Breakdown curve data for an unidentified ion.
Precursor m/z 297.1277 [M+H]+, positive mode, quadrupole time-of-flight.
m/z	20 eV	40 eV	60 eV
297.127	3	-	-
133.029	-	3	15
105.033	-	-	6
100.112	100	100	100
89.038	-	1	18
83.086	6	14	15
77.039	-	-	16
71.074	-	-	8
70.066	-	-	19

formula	C14H20N2O3S
smiles	CCC(CC)(CN)NS(=O)(=O)c1cc2ccccc2o1
